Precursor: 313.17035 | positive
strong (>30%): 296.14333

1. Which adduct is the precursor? [M+H]+
2. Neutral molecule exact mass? 312.1626
3. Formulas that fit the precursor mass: C9H19F3N8O (-1.0 ppm), C22H20N2 (+1.4 ppm), C14H30ClO3P (+3.1 ppm), C14H24N4O2S (+3.4 ppm); 15 CHNOPSFCl formulas within 5 ppm
4. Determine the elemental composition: C22H20N2
5. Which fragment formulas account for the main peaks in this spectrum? 296.14333 C22H18N+
6. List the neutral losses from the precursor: H3N (ammonia) to 296.14333
7. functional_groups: primary amine; benzene ring
8. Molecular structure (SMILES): c1c(C(N)C(N)c2ccc3ccccc3c2)ccc2ccccc12
9. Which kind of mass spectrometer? Orbitrap ID-X
10. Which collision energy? 20% (normalized)
